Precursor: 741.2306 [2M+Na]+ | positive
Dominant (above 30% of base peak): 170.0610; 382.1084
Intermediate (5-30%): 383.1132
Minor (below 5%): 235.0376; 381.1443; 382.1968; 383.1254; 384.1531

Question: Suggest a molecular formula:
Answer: C19H21NO4S
Question: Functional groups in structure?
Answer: amide; phenol; benzene ring
Question: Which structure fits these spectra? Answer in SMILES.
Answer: c1ccccc1Oc1ccc(O)c(C(=O)N2CCS(=O)C(C)(C)C2)c1
Question: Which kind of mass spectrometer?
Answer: Bruker timsTOF Pro 2
Question: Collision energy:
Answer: 20/40/60 eV combined
